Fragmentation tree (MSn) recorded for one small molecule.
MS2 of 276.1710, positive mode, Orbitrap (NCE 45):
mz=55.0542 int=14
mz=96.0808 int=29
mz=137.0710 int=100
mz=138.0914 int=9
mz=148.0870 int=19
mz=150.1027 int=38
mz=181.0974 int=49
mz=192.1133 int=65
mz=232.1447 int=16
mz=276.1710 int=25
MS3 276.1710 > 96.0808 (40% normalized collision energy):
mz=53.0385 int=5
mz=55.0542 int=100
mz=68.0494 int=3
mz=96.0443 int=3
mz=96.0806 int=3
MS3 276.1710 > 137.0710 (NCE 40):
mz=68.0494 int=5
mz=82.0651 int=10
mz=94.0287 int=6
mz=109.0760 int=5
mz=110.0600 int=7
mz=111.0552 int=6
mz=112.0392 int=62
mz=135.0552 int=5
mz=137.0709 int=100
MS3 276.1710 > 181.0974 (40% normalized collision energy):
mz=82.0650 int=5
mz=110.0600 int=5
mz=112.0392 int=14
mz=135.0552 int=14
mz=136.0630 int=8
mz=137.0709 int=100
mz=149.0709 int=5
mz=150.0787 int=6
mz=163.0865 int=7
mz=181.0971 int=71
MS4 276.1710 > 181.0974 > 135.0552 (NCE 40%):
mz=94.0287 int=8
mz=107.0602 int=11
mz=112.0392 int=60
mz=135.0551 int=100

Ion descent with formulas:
C15H22N3O2+ -(C9H12N2O2)-> C6H10N+
C15H22N3O2+ -(C8H13NO)-> C7H9N2O+
adduct: [M+H]+
formula: C15H21N3O2
smiles: CN(C(=O)CC1CC1)c1ccc(N2CCOCC2)nc1
